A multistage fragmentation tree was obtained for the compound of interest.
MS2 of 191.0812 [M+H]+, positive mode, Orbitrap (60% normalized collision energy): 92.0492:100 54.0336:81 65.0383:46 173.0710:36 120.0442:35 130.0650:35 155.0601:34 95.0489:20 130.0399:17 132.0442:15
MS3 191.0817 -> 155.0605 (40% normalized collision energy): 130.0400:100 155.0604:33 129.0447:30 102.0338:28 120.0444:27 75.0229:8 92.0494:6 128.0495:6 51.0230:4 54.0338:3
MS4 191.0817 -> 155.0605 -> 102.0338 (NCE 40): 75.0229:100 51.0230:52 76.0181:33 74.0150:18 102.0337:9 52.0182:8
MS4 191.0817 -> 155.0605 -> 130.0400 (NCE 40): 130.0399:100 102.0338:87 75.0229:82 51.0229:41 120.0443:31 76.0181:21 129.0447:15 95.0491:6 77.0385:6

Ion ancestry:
C10H11N2O2+ -(H4O2)-> C10H7N2+ -(C3H3N)-> C7H4N+
Q: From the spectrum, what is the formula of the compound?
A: C10H10N2O2
Q: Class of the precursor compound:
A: Benzodiazines
Q: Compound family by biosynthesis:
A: Alkaloids > Anthranilic acid alkaloids
Q: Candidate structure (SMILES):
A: CC(O)c1nc(=O)c2ccccc2[nH]1
Q: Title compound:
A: Chrysogine
Q: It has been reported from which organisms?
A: Penicillium chrysogenum, Gibberella pulicaris and 1 more
